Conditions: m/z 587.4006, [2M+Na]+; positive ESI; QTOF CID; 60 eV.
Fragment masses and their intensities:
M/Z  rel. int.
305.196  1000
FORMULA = C14H26N4O2
FRAGMENTS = 305.196 C14H26N4NaO2+
RDBE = 4
